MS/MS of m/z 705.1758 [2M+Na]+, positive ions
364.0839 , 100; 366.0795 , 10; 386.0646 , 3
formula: C15H19NO6S
instrument: Bruker timsTOF Pro 2
collision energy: 20 eV
ccs: 252.3
